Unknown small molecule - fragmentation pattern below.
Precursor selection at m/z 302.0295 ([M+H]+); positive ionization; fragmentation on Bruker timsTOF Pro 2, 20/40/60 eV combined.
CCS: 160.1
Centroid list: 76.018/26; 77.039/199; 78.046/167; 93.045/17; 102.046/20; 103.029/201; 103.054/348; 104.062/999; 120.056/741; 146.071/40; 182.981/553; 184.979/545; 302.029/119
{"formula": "C14H12BrN3", "name": "6-{[1-(2-bromophenyl)ethyl]amino}pyridine-3-carbonitrile", "smiles": "CC(Nc1ccc(C#N)cn1)c1ccccc1Br"}
